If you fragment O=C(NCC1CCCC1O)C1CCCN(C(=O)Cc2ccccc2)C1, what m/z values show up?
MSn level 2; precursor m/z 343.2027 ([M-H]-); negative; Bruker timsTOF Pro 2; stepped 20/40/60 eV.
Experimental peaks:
**Abundant** 343.2039, 225.1611
**Less abundant** 208.1344, 196.1341, 127.0875
**Low abundance** 117.0339
